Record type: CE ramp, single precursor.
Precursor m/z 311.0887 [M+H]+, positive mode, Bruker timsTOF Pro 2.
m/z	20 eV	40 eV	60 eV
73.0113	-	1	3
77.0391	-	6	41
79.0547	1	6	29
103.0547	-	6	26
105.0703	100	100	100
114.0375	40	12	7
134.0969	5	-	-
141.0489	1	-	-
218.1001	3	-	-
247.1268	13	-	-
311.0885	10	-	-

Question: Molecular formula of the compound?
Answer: C14H18N2O2S2
Question: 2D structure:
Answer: Cc1cnc(CCNS(=O)(=O)Cc2ccccc2C)s1
Question: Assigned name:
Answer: N-[2-(5-methyl-1,3-thiazol-2-yl)ethyl]-1-(2-methylphenyl)methanesulfonamide
